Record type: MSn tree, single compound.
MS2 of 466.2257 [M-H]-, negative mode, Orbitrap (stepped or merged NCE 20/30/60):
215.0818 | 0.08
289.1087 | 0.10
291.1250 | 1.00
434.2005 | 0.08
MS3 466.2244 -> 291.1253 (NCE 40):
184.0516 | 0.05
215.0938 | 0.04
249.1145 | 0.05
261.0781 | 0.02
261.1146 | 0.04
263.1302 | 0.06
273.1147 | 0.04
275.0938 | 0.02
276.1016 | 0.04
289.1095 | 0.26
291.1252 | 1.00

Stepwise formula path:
C28H28N5O2- -(C11H13NO)-> C17H15N4O-
{"formula": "C28H29N5O2", "smiles": "COc1nc2c(c(C)nn2-c2ccccc2)c(C)c1CCC(=O)NCCc1c[nH]c2ccccc12", "name": "N-[2-(1H-INDOL-3-YL)ETHYL]-3-{6-METHOXY-3,4-DIMETHYL-1-PHENYL-1H-PYRAZOLO[3,4-B]PYRIDIN-5-YL}PROPANAMIDE"}
